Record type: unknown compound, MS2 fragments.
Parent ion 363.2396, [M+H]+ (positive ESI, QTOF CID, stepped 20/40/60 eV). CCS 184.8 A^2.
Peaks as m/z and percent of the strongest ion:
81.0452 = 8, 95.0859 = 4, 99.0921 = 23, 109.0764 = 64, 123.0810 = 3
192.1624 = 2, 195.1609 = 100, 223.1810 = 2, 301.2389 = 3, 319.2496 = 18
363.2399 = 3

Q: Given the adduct [M+H]+, what is the neutral mass? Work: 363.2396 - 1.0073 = 362.2323 Da.
Exam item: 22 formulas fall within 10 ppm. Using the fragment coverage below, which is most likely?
C19H30N4O3 +1.5 ppm, 100%
C16H31FN4O4 -1.7 ppm, 99%
C13H31N8O2P +4.3 ppm, 99%
C12H27FN10O2 +5.7 ppm, 99%
Best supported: C19H30N4O3, mass error +1.5 ppm, RDBE 7.
Can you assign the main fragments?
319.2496 C18H31N4O+, loss of carbon dioxide (CO2)
301.2389 C18H29N4+, loss of CH2O3
195.1609 C10H19N4+, loss of C9H12O3
109.0764 C6H9N2+, loss of C13H22N2O3
99.0921 C5H11N2+, loss of C14H20N2O3
95.0859 C7H11+, loss of C12H20N4O3
81.0452 C4H5N2+, loss of C15H26N2O3
Here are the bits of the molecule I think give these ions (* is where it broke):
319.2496 *C1(C(=O)N2CCN(Cc3nccn3CC)CC2)CCCCCC1
195.1609 *N1CCN(Cc2nccn2CC)CC1
109.0764 *Cc1nccn1CC
99.0921 *CN1CCN(*)CC1
Identification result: 1-{4-[(1-ethyl-1H-imidazol-2-yl)methyl]piperazine-1-carbonyl}cycloheptane-1-carboxylic acid (C19H30N4O3) with SMILES CCn1ccnc1CN1CCN(C(=O)C2(C(=O)O)CCCCCC2)CC1.
